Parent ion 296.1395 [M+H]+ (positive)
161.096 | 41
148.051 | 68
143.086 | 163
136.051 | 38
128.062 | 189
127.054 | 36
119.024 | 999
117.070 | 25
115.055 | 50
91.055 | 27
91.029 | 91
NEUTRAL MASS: 295.1321
FORMULA: C17H17N3O2
PRECURSOR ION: C17H18N3O2+
DIAGNOSTIC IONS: 91.055 = benzyl/tropylium
SMILES: O=C(NCC1CCOC1c1ccccc1)c1c[nH]c(C#N)c1
INSTRUMENT: Bruker timsTOF Pro 2
COLLISION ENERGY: 20/40/60 eV combined
CCS: 175.5
